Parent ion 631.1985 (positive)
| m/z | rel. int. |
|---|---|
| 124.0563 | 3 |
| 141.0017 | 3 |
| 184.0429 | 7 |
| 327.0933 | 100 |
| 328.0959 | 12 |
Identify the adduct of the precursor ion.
[2M+Na]+
Molecular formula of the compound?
C13H15F3N2O3
List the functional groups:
carboxylic acid, amide, pyridine, trifluoromethyl
Tentative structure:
CCC(C)C(NC(=O)c1ccc(C(F)(F)F)cn1)C(=O)O
Instrument:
Bruker timsTOF Pro 2
CE:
stepped 20/40/60 eV
Collision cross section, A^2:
249.5
